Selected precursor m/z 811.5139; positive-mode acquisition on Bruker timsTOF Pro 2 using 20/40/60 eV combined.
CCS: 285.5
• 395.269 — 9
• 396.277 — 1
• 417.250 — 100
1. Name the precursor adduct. [2M+Na]+
2. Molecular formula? C25H34N2O2
